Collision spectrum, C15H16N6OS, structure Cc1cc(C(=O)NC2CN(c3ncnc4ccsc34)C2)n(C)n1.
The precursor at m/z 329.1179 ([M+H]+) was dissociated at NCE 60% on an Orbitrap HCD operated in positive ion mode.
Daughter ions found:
Mz 56.0494 | i 14 | ann C3H6N+
Mz 97.0759 | i 35 | ann C5H9N2+
Mz 122.0712 | i 14 | ann C6H8N3+
Mz 123.0552 | i 66 | ann C6H7N2O+
Mz 164.0276 | i 100 | ann C7H6N3S+
Mz 178.0434 | i 15 | ann C8H8N3S+
Mz 190.0433 | i 37 | ann C9H8N3S+
Mz 233.0493 | i 26 | ann C10H9N4OS+
